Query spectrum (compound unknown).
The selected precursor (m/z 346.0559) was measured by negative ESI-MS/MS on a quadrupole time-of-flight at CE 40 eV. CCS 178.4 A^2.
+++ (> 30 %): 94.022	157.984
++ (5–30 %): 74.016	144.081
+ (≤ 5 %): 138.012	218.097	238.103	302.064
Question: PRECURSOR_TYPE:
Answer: [M-H]-
Question: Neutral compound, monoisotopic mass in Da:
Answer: 347.0628
Question: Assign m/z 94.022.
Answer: C6H3F-
Question: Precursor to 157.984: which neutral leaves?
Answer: C11H10NO2
Question: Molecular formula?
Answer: C17H14FNO4S
Question: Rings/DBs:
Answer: 11
Question: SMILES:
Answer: O=C(O)c1ccc(S(=O)(=O)N2CC3(CC3)c3ccccc32)c(F)c1
